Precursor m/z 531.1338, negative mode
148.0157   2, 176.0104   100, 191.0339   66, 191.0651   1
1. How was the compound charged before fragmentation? [M+HCOO]-
2. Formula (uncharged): C21H26O13
3. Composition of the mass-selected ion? C22H27O15-
4. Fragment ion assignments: 191.0339 C10H7O4-, 176.0104 C9H4O4-
5. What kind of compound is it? Phenylpropanoids and polyketides / Coumarins and derivatives
6. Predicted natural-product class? Shikimates and Phenylpropanoids / Coumarins
7. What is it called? Fabiatrin
8. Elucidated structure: COc1cc2ccc(=O)oc2cc1OC1OC(COC2OCC(O)C(O)C2O)C(O)C(O)C1O
9. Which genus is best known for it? Atractylodes
10. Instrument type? Orbitrap ID-X
11. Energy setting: NCE 60
